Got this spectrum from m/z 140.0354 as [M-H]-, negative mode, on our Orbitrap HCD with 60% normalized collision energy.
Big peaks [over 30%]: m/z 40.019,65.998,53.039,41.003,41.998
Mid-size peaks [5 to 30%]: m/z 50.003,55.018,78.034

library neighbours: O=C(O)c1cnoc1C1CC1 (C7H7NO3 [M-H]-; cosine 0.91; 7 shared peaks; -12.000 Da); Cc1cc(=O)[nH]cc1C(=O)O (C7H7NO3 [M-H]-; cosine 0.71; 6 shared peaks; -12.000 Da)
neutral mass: 141.0426
formula: C6H7NO3
fragments: 65.998 C3NO-; 50.003 C3N-; 40.019 C2H2N-
rdbe: 4
groups: carboxylic acid
smiles: CCc1oncc1C(=O)O
